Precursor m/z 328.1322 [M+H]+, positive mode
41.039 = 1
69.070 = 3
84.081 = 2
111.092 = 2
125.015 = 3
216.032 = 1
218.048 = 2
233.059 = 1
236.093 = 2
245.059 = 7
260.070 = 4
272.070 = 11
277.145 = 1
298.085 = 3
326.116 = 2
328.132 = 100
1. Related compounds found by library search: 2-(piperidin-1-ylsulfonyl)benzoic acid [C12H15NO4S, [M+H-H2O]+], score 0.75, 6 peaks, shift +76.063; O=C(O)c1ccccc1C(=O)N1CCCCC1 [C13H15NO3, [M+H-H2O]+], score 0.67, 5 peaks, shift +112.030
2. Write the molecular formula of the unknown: C17H18ClN5
3. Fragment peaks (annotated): 298.085 C15H13ClN5+; 272.070 C13H11ClN5+; 260.070 C12H11ClN5+; 245.059 C12H10ClN4+
4. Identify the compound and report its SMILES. Cc1cc(Cl)ccc1-n1ncc2c(N3CCCCC3)ncnc21
5. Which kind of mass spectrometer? Orbitrap ID-X, MSn scans merged into one pseudo-MS2
6. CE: NCE 20/40/60 merged
